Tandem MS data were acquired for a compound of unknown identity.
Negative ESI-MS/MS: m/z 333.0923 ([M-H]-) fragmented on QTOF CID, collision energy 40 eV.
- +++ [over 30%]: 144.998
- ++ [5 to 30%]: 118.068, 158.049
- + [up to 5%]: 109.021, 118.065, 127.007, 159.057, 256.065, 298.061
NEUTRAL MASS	334.0997
PRECURSOR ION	C16H15ClFN4O-
FRAGMENTS	256.065 C14H11ClN3-; 144.998 C5H3ClFN2-
FORMULA	C16H16ClFN4O
RDBE	10
GROUPS	lactam, pyridine, aryl fluoride, aryl chloride
SMILES	CN1C(=O)CC(CNc2ncc(Cl)cc2F)C1c1ccncc1
